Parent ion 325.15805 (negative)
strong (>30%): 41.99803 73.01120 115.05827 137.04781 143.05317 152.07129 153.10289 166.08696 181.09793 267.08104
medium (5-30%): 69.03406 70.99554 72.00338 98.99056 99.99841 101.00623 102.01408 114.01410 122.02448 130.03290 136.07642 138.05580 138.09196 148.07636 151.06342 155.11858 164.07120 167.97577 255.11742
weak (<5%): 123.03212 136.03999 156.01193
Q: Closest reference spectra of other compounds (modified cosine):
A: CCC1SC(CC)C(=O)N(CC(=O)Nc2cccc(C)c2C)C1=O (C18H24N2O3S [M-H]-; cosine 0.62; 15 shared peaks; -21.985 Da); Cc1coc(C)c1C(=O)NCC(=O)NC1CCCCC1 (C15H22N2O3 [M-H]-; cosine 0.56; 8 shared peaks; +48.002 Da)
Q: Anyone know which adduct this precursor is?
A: [M-H]-
Q: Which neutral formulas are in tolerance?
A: C13H24F2N2O5 (0.0 ppm), C9H23FN8O2S (+1.4 ppm), C16H26N2O3S (-3.3 ppm), C14H20F2N6O (-4.1 ppm), C14H25F3N2OS (+4.2 ppm); 21 CHNOPSFCl formulas within 5 ppm
Q: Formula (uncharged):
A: C16H26N2O3S
Q: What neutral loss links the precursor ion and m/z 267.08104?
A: C4H10
Q: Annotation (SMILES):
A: CCC1SC(CC)C(=O)N(CC(=O)NC2CCCCC2)C1=O
Q: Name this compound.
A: N-cyclohexyl-2-(2,6-diethyl-3,5-dioxothiomorpholin-4-yl)acetamide
Q: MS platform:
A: Orbitrap ID-X
Q: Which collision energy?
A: NCE 60
